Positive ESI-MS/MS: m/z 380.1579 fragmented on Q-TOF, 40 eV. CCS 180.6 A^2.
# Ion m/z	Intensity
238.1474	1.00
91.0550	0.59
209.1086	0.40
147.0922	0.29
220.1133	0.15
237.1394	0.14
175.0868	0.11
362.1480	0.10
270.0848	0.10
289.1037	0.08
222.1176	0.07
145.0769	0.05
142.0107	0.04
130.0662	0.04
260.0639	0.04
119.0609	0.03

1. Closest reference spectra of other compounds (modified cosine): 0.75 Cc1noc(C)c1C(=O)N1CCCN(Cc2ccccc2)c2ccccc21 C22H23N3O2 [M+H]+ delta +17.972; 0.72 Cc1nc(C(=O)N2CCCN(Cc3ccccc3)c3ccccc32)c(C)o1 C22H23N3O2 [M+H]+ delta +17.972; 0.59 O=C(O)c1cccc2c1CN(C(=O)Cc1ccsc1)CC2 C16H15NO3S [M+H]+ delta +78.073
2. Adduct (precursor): [M+H]+
3. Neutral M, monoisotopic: 379.1496
4. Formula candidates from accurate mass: C20H24F2NO2P (-1.7 ppm), C22H19F2N3O (+2.7 ppm), C16H21F4N3O3 (-3.4 ppm); 90 CHNOPSFCl formulas within 10 ppm
5. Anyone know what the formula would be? C22H19F2N3O
6. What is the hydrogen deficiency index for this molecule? 14
7. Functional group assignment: amide, aniline nitrogen, benzene ring, pyridine, aryl fluoride
8. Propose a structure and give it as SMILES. O=C(c1ncc(F)cc1F)N1CCCN(Cc2ccccc2)c2ccccc21
